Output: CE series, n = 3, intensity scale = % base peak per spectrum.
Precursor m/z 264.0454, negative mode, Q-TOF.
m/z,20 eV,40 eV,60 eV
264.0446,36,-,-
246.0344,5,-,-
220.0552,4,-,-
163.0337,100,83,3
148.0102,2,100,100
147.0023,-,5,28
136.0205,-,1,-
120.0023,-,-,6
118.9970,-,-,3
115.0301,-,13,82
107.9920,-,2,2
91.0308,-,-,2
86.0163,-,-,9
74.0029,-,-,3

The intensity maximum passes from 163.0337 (C8H7N2S-) at low energy to 148.0102 (C7H4N2S-) at high energy.
Question: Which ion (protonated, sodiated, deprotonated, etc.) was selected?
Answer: [M-H]-
Question: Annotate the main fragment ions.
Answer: 163.0337 C8H7N2S-; 148.0102 C7H4N2S-; 147.0023 C7H3N2S-
Question: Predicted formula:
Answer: C11H11N3O3S
Question: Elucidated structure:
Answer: Cn1cc(C(=O)NCC(=O)O)c(-c2cccs2)n1
